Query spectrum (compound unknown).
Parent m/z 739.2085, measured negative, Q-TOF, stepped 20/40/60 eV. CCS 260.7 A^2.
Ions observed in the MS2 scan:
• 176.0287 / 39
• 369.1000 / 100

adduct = [2M-H]-
formula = C16H17F3N4OS
groups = urea, benzene ring, trifluoromethyl
smiles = O=C(Nc1nc(-c2ccccc2)ns1)NC1CCCC(C(F)(F)F)C1
